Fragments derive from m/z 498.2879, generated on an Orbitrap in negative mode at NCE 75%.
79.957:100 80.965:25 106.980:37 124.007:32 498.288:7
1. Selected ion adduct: [M-H]-
2. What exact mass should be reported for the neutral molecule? 499.2968
3. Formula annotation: C26H45NO6S
4. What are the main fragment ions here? 124.007 C2H6NO3S-, 106.980 C2H3O3S-, 79.957 O3S-
5. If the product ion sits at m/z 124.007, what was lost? C24H38O3
6. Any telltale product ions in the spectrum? 124.007 = taurine; 79.957 = SO3 radical anion
7. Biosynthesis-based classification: Terpenoids / Steroids
8. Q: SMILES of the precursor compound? CC(CCC(=O)NCCS(=O)(=O)O)C1CCC2C3CCC4CC(O)CCC4(C)C3CC(O)C12C
9. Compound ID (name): Taurodeoxycholic acid
10. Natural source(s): Homo sapiens
